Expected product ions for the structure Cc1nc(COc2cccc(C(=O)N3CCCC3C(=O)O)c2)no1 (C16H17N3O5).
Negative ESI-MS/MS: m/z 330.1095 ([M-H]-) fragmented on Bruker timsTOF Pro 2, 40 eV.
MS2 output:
peak_mz  I(rel)
83.0252  8
92.0263  3
93.0350  4
160.0401  2
162.0553  4
162.0923  2
188.0721  37
190.0875  100
215.0820  8
CCS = 173.7
